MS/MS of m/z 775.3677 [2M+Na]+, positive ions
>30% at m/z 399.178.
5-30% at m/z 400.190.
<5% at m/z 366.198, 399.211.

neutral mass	376.1899
formula	C22H24N4O2
instrument	Bruker timsTOF Pro 2
collision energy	stepped 20/40/60 eV
